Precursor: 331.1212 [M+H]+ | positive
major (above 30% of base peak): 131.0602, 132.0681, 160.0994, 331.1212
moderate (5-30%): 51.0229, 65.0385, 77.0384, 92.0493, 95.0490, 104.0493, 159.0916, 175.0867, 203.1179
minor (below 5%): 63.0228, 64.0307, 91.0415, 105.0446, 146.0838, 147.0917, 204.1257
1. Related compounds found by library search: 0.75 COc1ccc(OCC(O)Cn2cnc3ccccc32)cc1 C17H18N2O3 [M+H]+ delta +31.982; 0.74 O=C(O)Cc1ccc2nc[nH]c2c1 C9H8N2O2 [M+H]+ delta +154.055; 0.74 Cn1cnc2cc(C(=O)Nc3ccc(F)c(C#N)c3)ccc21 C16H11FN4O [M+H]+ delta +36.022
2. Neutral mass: 330.1135
3. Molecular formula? C18H19ClN2O2
4. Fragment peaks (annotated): 175.0867 C10H11N2O+; 160.0994 C10H12N2+; 159.0916 C10H11N2+; 132.0681 C8H8N2+; 131.0602 C8H7N2+; 95.0490 C6H7O+; 77.0384 C6H5+; 65.0385 C5H5+
5. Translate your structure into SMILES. CCOCCn1c(COc2ccc(Cl)cc2)nc2ccccc21
6. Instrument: Orbitrap ID-X, MSn scans merged into one pseudo-MS2
7. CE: merged NCE 20/30/40/60
